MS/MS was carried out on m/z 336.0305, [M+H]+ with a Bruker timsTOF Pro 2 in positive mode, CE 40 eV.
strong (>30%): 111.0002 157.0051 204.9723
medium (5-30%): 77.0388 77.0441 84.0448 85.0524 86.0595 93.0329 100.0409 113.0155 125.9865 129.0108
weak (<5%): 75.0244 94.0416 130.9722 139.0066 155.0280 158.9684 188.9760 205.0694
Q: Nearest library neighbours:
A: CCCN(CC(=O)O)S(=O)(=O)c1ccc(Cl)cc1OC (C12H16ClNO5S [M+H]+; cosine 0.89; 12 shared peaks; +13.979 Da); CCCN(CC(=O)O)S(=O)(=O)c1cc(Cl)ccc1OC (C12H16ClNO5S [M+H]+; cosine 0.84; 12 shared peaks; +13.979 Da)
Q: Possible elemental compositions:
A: C12H14ClNO6S (+0.6 ppm), C10H13N3O6S2 (-4.0 ppm), C10H11Cl2F4N3O (+5.1 ppm); 102 CHNOPSFCl formulas within 10 ppm
Q: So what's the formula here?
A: C12H14ClNO6S
Q: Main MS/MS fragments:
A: 204.9723 C7H6ClO3S+, 129.0108 C6H6ClO+, 111.0002 C6H4Cl+, 86.0595 C4H8NO+, 77.0388 C6H5+
Q: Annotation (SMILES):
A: COc1cc(Cl)ccc1S(=O)(=O)N1CCOCC1C(=O)O
